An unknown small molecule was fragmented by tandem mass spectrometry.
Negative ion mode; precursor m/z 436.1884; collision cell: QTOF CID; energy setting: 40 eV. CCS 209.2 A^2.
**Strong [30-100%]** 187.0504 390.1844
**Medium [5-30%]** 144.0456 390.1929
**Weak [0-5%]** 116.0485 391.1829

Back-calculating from [M+HCOO]-, 436.1884 - 44.9982 yields a neutral mass of 391.1902 Da.
Mass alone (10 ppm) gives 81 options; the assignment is C23H25N3O3, error +1.5 ppm, RDBE 13.
Main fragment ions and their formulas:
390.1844 C23H24N3O3-, loss of formic acid from the adduct (CH2O2)
187.0504 C10H7N2O2-, loss of C14H19NO3
144.0456 C9H6NO-, loss of C15H20N2O4
Candidate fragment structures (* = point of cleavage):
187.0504 *NC(=O)c1ccc(-c2cnco2)cc1
144.0456 *c1ccc(-c2cnco2)cc1
Name: N-({2-[(4-hydroxypiperidin-1-yl)methyl]phenyl}methyl)-4-(1,3-oxazol-5-yl)benzamide; Formula: C23H25N3O3; SMILES: O=C(NCc1ccccc1CN1CCC(O)CC1)c1ccc(-c2cnco2)cc1
